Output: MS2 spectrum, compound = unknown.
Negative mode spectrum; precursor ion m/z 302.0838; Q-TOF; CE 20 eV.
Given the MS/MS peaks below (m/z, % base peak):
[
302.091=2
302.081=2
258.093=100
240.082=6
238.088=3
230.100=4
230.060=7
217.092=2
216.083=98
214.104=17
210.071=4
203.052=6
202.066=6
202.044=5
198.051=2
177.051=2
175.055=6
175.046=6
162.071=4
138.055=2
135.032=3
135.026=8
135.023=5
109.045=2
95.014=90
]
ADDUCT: [M-H]-
NEUTRAL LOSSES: CO2 (carbon dioxide) to 258.093
FORMULA: C16H14FNO4
GROUPS: carboxylic acid; amide; benzene ring; furan; aryl fluoride
SMILES: O=C(O)c1ccc(C(=O)N(Cc2cccc(F)c2)C2CC2)o1
NAME: 5-{cyclopropyl[(3-fluorophenyl)methyl]carbamoyl}furan-2-carboxylic acid
